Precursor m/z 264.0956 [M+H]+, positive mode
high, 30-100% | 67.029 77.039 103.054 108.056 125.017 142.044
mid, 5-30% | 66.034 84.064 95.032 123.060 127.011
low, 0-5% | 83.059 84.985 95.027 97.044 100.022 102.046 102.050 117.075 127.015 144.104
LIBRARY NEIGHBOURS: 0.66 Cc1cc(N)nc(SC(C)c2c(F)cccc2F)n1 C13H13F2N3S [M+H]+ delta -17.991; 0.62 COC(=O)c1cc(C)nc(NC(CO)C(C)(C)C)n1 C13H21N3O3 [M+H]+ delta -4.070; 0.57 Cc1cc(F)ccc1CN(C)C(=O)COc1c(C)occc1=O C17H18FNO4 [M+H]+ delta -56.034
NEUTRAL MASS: 263.0892
FORMULA: C13H14FN3S
FRAGMENTS: 125.017 C5H5N2S+; 108.056 C5H6N3+; 103.054 C8H7+
SMILES: Cc1cc(N)nc(SC(C)c2ccc(F)cc2)n1
NAME: 2-{[1-(4-fluorophenyl)ethyl]sulfanyl}-6-methylpyrimidin-4-amine
INSTRUMENT: Bruker timsTOF Pro 2
COLLISION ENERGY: 60 eV
CCS: 156.4
